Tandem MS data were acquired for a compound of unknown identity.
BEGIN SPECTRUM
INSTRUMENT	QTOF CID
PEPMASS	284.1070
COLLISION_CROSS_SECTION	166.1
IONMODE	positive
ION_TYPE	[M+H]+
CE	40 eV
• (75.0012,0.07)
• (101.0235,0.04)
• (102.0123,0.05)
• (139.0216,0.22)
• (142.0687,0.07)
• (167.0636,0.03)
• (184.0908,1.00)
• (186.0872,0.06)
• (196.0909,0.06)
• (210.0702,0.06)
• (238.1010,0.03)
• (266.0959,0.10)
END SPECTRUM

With [M+H]+ as the ion type, we get M = 284.1070 - 1.0073 = 283.0997.
We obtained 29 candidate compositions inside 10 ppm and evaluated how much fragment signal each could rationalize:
C12H17N3O3S +2.3 ppm, 100%
C7H12F3N7O2 -2.6 ppm, 96%
C8H16F2N5O2P -4.4 ppm, 100%
C9H15F2N3O5 +6.2 ppm, 96%
Result: C12H17N3O3S (+2.3 ppm, RDBE 6). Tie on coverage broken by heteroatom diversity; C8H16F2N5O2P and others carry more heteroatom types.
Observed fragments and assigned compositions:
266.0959 C12H16N3O2S+, loss of water (H2O)
210.0702 C9H12N3OS+, loss of C3H6O2
196.0909 C9H14N3S+, loss of C3H4O3
184.0908 C8H14N3S+, loss of C4H4O3
167.0636 C8H11N2S+, loss of C4H7NO3
102.0123 C2H4N3S+, loss of C10H14O3
101.0235 C4H5O3+, loss of C8H13N3S
So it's O=C(O)CCC(=O)Nc1nnc(C2CCCCC2)s1, which fits C12H17N3O3S.
